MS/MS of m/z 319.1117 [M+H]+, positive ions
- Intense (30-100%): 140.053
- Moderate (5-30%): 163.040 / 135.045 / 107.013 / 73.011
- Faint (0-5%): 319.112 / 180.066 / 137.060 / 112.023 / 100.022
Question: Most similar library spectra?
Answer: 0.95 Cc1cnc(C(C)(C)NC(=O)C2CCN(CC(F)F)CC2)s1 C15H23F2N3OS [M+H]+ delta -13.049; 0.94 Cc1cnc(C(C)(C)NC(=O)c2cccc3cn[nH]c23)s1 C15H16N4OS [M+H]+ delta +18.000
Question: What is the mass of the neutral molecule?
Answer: 318.1038
Question: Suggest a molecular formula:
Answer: C16H18N2O3S
Question: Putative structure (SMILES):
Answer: Cc1cnc(C(C)(C)NC(=O)c2ccc3c(c2)OCCO3)s1
Question: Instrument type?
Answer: Bruker timsTOF Pro 2
Question: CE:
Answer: stepped 20/40/60 eV
Question: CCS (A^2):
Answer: 176.8
